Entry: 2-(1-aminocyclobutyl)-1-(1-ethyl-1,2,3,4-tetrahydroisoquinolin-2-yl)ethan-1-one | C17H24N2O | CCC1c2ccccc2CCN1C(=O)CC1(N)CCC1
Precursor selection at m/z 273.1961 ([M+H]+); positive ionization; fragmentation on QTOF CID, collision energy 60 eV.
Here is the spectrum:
(117.0703;100) C9H9+
(91.0542;97) C7H7+
(115.0546;86) C9H7+
(105.0700;48) C8H9+
(130.0765;39) C10H10+
(128.0624;34) C10H8+
(129.0699;33) C10H9+
(103.0549;15) C8H7+
(145.1018;14) C11H13+
(70.0652;12) C4H8N+
(127.0544;10) C10H7+
(77.0384;9) C6H5+
(132.0808;9) C9H10N+
(143.0860;9) C11H11+
(79.0542;5) C6H7+
(160.1117;3) C11H14N+
